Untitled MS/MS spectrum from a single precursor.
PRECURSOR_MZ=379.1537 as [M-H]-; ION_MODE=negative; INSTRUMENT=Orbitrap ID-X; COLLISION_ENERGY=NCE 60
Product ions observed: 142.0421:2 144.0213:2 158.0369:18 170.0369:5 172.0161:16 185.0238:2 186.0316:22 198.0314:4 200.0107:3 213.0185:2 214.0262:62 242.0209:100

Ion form [M-H]-; neutral M computed as 379.1537 + 1.0073 = 380.1610.
Within 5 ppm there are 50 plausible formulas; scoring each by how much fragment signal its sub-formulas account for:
C17H25N4O4P -1.0 ppm, 100%
C18H25ClN4O3 -1.4 ppm, 100%
C10H25N10O2PS -2.8 ppm, 99%
C21H26F2O2S -3.1 ppm, 100%
C23H24O5 -3.7 ppm, 100%
Result: C23H24O5 (-3.7 ppm, RDBE 12). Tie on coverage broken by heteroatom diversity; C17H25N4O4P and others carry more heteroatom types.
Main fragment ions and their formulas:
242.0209 C13H6O5-, loss of C10H17
214.0262 C12H6O4-, loss of C11H17O
198.0314 C12H6O3-, loss of C11H17O2
Top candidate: 7-[(2E)-3,7-dimethylocta-2,6-dienoxy]-1,3-dihydroxyxanthen-9-one, C23H24O5, SMILES CC(C)=CCCC(C)=CCOc1ccc2oc3cc(O)cc(O)c3c(=O)c2c1
Which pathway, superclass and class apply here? Shikimates and Phenylpropanoids; Xanthones
